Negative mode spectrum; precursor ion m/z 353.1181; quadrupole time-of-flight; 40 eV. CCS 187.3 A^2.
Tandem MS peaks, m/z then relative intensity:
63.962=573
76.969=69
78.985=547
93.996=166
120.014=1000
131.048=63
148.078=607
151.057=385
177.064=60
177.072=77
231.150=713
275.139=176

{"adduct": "[M-H]-", "formula": "C16H22N2O5S", "groups": "carboxylic acid; amide; sulfonamide; benzene ring", "smiles": "CS(=O)(=O)N1CCCN(C(=O)CCc2ccc(C(=O)O)cc2)CC1"}
